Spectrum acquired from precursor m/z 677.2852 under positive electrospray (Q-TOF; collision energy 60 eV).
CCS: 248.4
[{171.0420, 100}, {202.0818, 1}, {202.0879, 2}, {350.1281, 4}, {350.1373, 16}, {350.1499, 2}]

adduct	[2M+Na]+
neutral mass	327.1471
formula	C19H21NO4
smiles	CCc1ccc(C(=O)N(C)CC2COc3ccccc3O2)c(O)c1
